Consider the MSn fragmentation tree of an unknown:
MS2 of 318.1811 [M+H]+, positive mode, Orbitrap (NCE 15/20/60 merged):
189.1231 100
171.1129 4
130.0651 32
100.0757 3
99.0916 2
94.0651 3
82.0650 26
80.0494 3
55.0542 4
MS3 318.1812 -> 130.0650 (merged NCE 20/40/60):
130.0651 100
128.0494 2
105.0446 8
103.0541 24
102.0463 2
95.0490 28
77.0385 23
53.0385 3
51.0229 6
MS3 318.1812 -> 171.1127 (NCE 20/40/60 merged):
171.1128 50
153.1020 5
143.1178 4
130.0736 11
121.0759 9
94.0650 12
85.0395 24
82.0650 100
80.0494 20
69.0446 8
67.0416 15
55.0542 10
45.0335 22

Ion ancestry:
C17H24N3O3+ -(C8H16N2O3)-> C9H8N+
C17H24N3O3+ -(C9H9NO)-> C8H15N2O2+
Which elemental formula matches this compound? C17H23N3O3. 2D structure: COCC(=O)NC1CC(CO)N(Cc2c[nH]c3ccccc23)C1.
